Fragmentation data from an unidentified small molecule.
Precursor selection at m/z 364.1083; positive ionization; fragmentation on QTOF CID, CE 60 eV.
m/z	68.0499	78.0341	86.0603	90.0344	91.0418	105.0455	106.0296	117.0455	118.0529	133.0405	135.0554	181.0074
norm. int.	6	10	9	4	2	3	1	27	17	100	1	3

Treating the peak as [M+H]+ leaves a neutral of 364.1083 - 1.0073 = 363.1010 Da.
109 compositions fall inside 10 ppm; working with C15H17N5O4S (+2.5 ppm; RDBE 10).
So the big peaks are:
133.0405 C7H5N2O+, loss of C8H13N3O3S
118.0529 C7H6N2+, loss of C8H12N3O4S
117.0455 C7H5N2+, loss of C8H13N3O4S
86.0603 C4H8NO+, loss of C11H10N4O3S
68.0499 C4H6N+, loss of C11H12N4O4S
We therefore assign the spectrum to CCc1noc(C2CC(O)CN2S(=O)(=O)c2c[nH]c3ncccc23)n1, a compound of formula C15H17N5O4S.
